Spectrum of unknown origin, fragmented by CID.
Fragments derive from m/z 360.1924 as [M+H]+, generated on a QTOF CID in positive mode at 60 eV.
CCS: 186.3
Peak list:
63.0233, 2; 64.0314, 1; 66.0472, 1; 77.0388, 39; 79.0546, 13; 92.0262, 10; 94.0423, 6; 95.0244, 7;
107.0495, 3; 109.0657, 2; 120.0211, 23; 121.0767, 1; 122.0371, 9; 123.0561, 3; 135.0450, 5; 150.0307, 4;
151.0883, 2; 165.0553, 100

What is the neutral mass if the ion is [M+H]+? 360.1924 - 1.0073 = 359.1851 Da.
Mass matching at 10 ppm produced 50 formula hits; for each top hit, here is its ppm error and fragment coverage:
C12H25N9O2S -0.2 ppm, 100%
C16H26FN3O5 -1.5 ppm, 100%
C19H25N3O4 +1.7 ppm, 100%
Equal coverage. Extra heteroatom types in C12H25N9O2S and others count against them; C19H25N3O4 stands (+1.7 ppm, RDBE 9).
Subformula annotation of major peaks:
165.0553 C9H9O3+, loss of C10H17N3O
135.0450 C8H7O2+, loss of C11H19N3O2; methylenedioxybenzyl or methoxybenzoyl
123.0561 C6H7N2O+, loss of C13H19NO3
95.0244 C4H3N2O+, loss of C15H23NO3
79.0546 C6H7+, loss of C13H19N3O4
77.0388 C6H5+, loss of C13H21N3O4; phenyl
Fragment-to-structure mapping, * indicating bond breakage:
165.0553 *Cc1cc(OC)c2c(c1)OCO2
135.0450 *Cc1cc(*)c2c(c1)OCO2
123.0561 *OC(*)c1ccnn1CC
The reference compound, CCn1nccc1C1OCCC1CNCc1cc(OC)c2c(c1)OCO2, has the formula C19H25N3O4.
